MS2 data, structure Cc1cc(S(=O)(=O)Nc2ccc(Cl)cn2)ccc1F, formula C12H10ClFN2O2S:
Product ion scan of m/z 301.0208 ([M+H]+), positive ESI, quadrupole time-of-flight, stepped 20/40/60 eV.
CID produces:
301.022 (999, C12H11ClFN2O2S+), 128.015 (647), 109.046 (624, C7H6F+), 101.004 (564), 173.008 (512, C7H6FO2S+), 235.044 (496), 83.030 (149), 283.011 (119, C12H9ClFN2OS+), 220.021 (108), 137.052 (70), 199.068 (66), 200.075 (36)
